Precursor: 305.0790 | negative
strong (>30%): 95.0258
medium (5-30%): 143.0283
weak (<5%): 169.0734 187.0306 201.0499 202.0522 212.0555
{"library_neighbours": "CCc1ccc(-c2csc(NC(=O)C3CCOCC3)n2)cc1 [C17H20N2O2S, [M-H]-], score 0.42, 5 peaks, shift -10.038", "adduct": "[M-H]-", "neutral_mass": "306.0861", "candidate_formulas": "C15H18N2OS2 (+0.7 ppm), C11H19Cl2F3N2 (-4.8 ppm), C15H12F6 (+6.4 ppm), C14H15ClN4O2 (-6.8 ppm); 64 CHNOPSFCl formulas within 10 ppm", "formula": "C15H18N2OS2", "precursor_ion": "C15H17N2OS2-", "fragments": "143.0283 C5H7N2OS-", "smiles": "CSCCC(=O)Nc1nc(-c2ccc(C)cc2)c(C)s1", "instrument": "Bruker timsTOF Pro 2", "collision_energy": "60 eV", "ccs": "181.3"}
